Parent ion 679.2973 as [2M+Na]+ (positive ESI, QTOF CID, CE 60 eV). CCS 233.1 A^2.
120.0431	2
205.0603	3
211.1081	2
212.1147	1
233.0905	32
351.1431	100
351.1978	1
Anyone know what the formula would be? C17H20N4O3
Interpreted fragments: 351.1431 C17H20N4NaO3+
Q: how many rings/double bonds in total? 10
List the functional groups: amide; benzene ring; pyrrolidine
Suggested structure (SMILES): NC(=O)C1CCN(C(=O)CCCc2nc(-c3ccccc3)no2)C1
